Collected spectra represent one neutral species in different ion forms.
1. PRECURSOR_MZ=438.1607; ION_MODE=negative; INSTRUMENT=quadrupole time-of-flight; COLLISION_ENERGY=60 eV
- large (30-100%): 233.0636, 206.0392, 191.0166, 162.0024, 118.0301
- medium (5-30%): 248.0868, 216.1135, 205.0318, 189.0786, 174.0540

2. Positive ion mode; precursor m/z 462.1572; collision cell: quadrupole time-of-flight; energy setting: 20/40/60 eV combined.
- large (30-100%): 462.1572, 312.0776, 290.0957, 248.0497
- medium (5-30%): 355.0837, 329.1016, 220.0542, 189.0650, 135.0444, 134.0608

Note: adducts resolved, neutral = 439.1680 from 438.1607 as [M-H]-; 439.1680 from 462.1572 as [M+Na]+.
- Neutral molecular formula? C22H25N5O3S
- Which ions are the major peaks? from the [M-H]- precursor, 248.0868 C12H14N3OS-; 206.0392 C9H8N3OS-
- 2D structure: COc1ccc(-c2nnc(SCC(=O)NC(=O)NCc3ccccc3)n2C(C)C)cc1
